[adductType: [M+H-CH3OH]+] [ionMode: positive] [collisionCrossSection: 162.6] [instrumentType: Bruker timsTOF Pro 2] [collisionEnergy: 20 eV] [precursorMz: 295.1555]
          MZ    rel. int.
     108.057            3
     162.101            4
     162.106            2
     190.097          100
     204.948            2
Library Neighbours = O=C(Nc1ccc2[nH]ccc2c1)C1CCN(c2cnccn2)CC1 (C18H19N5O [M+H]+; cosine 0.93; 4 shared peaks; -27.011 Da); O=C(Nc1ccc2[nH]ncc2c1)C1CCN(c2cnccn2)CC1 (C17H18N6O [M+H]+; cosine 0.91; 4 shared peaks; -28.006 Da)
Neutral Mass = 326.1743
Candidate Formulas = C18H22N4O2 (+0.5 ppm), C14H27FO7 (+1.1 ppm), C14H30O6S (-5.7 ppm), C13H28FN2O4P (-8.1 ppm), C14H28ClFN2O3 (-8.6 ppm); 32 CHNOPSFCl formulas within 10 ppm
Formula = C18H22N4O2
Smiles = COCc1ccc(NC(=O)C2CCN(c3cnccn3)CC2)cc1
